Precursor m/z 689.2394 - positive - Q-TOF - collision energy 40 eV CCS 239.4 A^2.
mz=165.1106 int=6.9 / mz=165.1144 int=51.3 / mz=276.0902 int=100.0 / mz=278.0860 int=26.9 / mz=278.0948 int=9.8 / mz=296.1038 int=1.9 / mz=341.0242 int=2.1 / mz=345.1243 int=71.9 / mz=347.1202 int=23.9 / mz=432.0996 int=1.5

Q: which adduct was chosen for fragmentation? [2M+H]+
Mass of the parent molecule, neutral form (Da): 344.1152
Give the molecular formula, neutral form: C16H17ClN6O
What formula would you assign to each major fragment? 276.0902 C14H15ClN3O+
Give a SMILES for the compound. n1cncn1CC1CCCN1Cc1nnc(-c2ccccc2Cl)o1
